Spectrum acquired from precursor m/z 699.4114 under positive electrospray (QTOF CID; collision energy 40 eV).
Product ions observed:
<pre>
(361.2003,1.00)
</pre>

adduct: [2M+Na]+
neutral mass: 338.2107
formula: C20H26N4O
